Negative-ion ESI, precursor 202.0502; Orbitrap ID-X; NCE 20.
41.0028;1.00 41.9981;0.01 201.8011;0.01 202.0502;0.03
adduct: [M-H]-
candidate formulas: C5H10N5O2P (+1.3 ppm), C6H9F4NO2 (+2.6 ppm), C9H11F2NS (-2.7 ppm), C11H9NO3 (-3.8 ppm); 5 CHNOPSFCl formulas within 5 ppm
formula: C11H9NO3
precursor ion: C11H8NO3-
groups: carboxylic acid, benzene ring
smiles: OC(=O)c1cc(-c2cccc(C)c2)no1
name: 3-(3-methylphenyl)-1,2-oxazole-5-carboxylic acid
